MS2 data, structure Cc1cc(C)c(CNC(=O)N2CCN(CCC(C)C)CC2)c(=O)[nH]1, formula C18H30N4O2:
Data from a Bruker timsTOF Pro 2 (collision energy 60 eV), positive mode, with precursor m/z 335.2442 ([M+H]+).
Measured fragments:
136.0766 999
108.0817 352
93.0588 186
157.1705 137
114.1286 55
87.0927 41
107.0738 32
92.0505 32
106.0657 29
91.0555 28
155.1543 21
CCS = 191.8
